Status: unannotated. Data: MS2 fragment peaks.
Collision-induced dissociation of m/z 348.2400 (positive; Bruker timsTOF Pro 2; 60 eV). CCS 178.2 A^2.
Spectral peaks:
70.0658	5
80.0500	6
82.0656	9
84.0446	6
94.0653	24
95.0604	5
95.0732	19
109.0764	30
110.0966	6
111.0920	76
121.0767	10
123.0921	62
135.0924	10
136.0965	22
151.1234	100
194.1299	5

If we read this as [M+H]+, the neutral should be 348.2400 - 1.0073 = 347.2327 Da.
My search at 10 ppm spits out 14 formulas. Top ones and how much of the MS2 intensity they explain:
C15H30FN5O3 -1.6 ppm, 93%
C18H29N5O2 +1.7 ppm, 100%
C15H33N5O2S -8.0 ppm, 93%
C13H27F2N9 -8.7 ppm, 91%
C23H29N3 -9.9 ppm, 91%
Fragment-based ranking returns C18H29N5O2; error = +1.7 ppm, RDBE = 7.
Consistent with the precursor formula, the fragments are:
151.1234 C9H15N2+, loss of C9H15N3O2
123.0921 C7H11N2+, loss of C11H19N3O2
121.0767 C7H9N2+, loss of C11H21N3O2
111.0920 C6H11N2+, loss of C12H19N3O2
109.0764 C6H9N2+, loss of C12H21N3O2
95.0732 C6H9N+, loss of C12H21N4O2
94.0653 C6H8N+, loss of C12H22N4O2
Proposed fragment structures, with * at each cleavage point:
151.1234 *C(CC)c1c(C)nn(C)c1C
123.0921 *C(*)c1c(C)nn(C)c1C
121.0767 *C(*)c1c(C)nn(C)c1C
111.0920 *c1c(C)nn(C)c1C
The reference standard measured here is 3-[(3,5-diethyl-1,2-oxazol-4-yl)methyl]-1-[1-(1,3,5-trimethyl-1H-pyrazol-4-yl)propyl]urea, C18H29N5O2, CCc1noc(CC)c1CNC(=O)NC(CC)c1c(C)nn(C)c1C.
Without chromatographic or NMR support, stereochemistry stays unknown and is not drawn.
